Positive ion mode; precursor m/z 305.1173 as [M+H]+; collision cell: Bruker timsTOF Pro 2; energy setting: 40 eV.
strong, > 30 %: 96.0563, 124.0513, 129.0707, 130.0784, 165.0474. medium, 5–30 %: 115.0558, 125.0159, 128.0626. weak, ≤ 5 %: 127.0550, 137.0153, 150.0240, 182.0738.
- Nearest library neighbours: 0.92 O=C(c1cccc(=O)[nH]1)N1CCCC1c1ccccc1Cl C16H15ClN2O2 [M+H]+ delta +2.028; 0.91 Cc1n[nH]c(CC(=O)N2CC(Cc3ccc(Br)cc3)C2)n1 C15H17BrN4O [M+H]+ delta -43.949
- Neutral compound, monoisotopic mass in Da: 304.1091
- Formulas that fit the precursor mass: C15H17ClN4O (+3.1 ppm), C17H17FO4 (-3.5 ppm), C10H22FO7P (+4.3 ppm), C10H17ClF4N4 (+7.4 ppm); 50 CHNOPSFCl formulas within 10 ppm
- Elemental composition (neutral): C15H17ClN4O
- What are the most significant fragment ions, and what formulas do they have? 165.0474 C10H10Cl+, 130.0784 C10H10+, 124.0513 C5H6N3O+
- Which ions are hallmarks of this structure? 125.0159 = chlorobenzyl
- Tentative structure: O=C(Cc1nc(C)n[nH]1)N1CCCC1c1ccccc1Cl
